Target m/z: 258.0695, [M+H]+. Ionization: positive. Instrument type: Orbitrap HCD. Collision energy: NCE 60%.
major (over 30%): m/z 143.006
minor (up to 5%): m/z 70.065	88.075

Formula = C12H13ClFNO2
Groups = amide, alcohol, benzene ring, aryl fluoride, aryl chloride
Smiles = OCC1CN(C(=O)Cc2c(F)cccc2Cl)C1
